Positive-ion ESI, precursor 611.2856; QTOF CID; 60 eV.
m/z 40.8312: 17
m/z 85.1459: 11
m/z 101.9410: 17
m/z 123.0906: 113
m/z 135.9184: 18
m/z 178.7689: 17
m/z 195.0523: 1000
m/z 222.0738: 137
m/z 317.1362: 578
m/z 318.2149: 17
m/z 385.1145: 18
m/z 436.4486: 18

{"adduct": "[2M+Na]+", "formula": "C17H18N4O", "precursor_ion": "C34H36N8NaO2+", "smiles": "Cc1c(C(C)NC(=O)c2ccc3ccccc3n2)cnn1C"}
